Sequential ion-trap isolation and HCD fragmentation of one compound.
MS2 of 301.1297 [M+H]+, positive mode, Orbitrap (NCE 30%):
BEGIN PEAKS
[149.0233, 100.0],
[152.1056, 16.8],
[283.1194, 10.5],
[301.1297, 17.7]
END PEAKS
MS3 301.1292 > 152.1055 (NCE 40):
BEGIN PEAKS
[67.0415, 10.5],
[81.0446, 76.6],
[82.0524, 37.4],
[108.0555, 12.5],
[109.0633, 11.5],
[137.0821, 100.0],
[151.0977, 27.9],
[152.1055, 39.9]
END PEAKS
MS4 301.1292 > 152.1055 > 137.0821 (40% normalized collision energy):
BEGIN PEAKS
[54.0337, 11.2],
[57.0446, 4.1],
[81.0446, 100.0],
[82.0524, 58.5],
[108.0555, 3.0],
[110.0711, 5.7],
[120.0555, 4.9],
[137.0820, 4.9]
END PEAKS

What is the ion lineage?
C15H17N4O3+ -(C8H5O3)-> C7H12N4+ -(CH3)-> C6H9N4+
Formula: C15H16N4O3
Smiles: CN(C)c1nccc(CNC(=O)c2ccc3c(c2)OCO3)n1
